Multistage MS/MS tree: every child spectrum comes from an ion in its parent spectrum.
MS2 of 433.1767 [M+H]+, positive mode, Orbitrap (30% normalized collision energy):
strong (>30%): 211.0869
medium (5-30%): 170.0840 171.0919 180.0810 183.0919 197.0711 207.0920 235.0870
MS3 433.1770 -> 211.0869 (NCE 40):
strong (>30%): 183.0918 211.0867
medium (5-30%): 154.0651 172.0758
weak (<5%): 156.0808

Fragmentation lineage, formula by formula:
C26H21N6O+ -(C13H10N4)-> C13H11N2O+
Formula	C26H20N6O
Name	IWP-O1
Smiles	c1cccc(-c2c(-c3ccncc3)nnn2CC(=O)Nc2ccc(-c3ccccc3)cn2)c1
